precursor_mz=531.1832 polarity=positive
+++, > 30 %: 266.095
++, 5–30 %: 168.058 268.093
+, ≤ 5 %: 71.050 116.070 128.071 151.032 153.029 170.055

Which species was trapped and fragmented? [2M+H]+. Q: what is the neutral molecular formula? C14H16ClNO2. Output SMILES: O=C(NC1CC1c1cccc(Cl)c1)C1CCCO1. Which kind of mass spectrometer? Bruker timsTOF Pro 2. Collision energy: 20 eV. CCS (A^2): 222.7.
